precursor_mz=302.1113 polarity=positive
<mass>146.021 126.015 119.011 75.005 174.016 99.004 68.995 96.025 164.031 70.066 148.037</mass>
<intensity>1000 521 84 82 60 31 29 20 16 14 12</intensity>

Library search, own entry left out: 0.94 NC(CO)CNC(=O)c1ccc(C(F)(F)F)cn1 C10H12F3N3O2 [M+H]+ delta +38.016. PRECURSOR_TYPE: [M+H]+. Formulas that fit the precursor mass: C13H14F3N3O2 (+0.7 ppm), C11H11N9O2 (+1.5 ppm), C13H20ClN3OS (+8.2 ppm); 36 CHNOPSFCl formulas within 10 ppm. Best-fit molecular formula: C13H14F3N3O2. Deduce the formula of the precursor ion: C13H15F3N3O2+. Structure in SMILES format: CC1NC(=O)CCC1NC(=O)c1cncc(C(F)(F)F)c1. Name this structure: N-(2-methyl-6-oxopiperidin-3-yl)-5-(trifluoromethyl)pyridine-3-carboxamide. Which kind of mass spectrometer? Bruker timsTOF Pro 2. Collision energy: 60 eV. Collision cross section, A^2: 172.9.
